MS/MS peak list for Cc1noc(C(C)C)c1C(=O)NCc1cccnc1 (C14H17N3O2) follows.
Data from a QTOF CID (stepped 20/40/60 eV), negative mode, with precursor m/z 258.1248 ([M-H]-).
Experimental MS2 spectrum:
strong (>30%): 124.077 [C7H10NO-] 258.125 [C14H16N3O2-]
medium (5-30%): 83.051 105.047 [C6H5N2-] 133.040 [C7H5N2O-] 166.074 [C8H10N2O2-] 201.102 243.102 [C13H13N3O2-]
weak (<5%): 65.999 95.051 [C6H7O-] 108.044 [C6H6NO-] 109.055 [C6H7NO-]
